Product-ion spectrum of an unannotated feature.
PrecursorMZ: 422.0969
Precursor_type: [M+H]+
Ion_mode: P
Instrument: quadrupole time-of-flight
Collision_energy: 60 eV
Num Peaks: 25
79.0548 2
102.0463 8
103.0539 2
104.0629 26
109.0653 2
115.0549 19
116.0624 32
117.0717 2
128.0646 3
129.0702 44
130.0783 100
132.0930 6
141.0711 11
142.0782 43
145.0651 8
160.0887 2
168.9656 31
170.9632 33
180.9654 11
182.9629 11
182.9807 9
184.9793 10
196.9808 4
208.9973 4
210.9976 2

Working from [M+H]+: M = 422.0969 - 1.0073 = 421.0896 Da.
The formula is C20H24BrNO4 (+1.8 ppm, RDBE 9).
Fragment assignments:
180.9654 C8H6Br+, loss of C12H19NO4
168.9656 C7H6Br+, loss of C13H19NO4
142.0782 C11H10+, loss of C9H15BrNO4
141.0711 C11H9+, loss of C9H16BrNO4
130.0783 C10H10+, loss of C10H15BrNO4
129.0702 C10H9+, loss of C10H16BrNO4
104.0629 C8H8+, loss of C12H17BrNO4
Identified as O=C(O)C1CC12CCN(C(=O)C1(c3cccc(Br)c3)CCOCC1)CC2 (molecular formula C20H24BrNO4).
